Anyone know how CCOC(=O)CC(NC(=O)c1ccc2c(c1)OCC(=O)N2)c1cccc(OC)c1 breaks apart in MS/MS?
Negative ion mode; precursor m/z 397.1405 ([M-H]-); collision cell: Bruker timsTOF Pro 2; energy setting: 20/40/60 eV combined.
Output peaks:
mz: [93.033, 118.027, 118.032, 119.033, 120.046, 145.039, 147.032, 161.036, 163.051, 191.046, 397.141]
height: [0.02, 0.03, 0.03, 0.03, 0.06, 0.03, 0.13, 0.04, 0.64, 0.61, 1.00]
Collision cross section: 209.8
